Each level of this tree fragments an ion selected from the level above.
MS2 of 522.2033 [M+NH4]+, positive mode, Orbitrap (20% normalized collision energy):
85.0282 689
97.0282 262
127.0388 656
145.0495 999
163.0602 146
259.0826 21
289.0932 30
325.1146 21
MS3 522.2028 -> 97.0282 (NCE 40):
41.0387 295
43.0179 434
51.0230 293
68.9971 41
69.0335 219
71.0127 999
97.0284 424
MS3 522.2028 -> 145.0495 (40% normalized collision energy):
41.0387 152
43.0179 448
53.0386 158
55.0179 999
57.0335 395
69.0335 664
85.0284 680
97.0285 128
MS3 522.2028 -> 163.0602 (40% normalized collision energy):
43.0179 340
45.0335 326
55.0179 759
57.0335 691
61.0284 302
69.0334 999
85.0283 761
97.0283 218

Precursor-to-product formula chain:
C18H36NO16+ -(C13H31NO14)-> C5H5O2+
C18H36NO16+ -(C12H27NO12)-> C6H9O4+
C18H36NO16+ -(C12H25NO11)-> C6H11O5+
1. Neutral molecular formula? C18H32O16
2. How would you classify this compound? Carbohydrates and carbohydrate conjugates
3. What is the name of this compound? Melezitose
4. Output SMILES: OCC1OC(OC2C(O)C(CO)OC2(CO)OC2OC(CO)C(O)C(O)C2O)C(O)C(O)C1O
